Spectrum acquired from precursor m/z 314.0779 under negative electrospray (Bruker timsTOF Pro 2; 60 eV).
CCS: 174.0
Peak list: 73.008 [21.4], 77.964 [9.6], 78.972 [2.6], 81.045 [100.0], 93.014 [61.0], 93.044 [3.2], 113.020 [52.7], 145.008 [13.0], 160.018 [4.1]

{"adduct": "[M-H]-", "formula": "C13H15F2N3O2S", "smiles": "Cn1nccc1S(=O)(=O)NC(C)(C)c1ccc(F)c(F)c1"}
